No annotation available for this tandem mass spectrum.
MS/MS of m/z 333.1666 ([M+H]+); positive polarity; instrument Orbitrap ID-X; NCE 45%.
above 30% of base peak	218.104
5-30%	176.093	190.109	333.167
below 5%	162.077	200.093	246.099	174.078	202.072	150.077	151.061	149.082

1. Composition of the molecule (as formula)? C15H20N6O3
2. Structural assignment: Cn1cnc2c(N3CCOC(C(=O)N4CCOCC4)C3)ncnc21
